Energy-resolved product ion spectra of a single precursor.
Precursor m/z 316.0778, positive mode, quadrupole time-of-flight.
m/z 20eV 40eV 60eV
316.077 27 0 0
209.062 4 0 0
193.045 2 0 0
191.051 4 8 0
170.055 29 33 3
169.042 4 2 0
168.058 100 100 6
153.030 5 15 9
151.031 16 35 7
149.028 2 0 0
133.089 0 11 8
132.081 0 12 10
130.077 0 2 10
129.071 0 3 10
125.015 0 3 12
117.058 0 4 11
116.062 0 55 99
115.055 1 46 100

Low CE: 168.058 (C9H11ClN+) most intense. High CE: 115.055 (C9H7+) most intense.
ADDUCT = [M+H]+
FRAGMENTS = 168.058 C9H11ClN+; 151.031 C9H8Cl+; 133.089 C9H11N+; 132.081 C9H10N+; 125.015 C7H6Cl+; 117.058 C8H7N+; 116.062 C9H8+; 115.055 C9H7+
FORMULA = C14H18ClNO3S
SMILES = CCCS(=O)(=O)CC(=O)NC1CC1c1cccc(Cl)c1
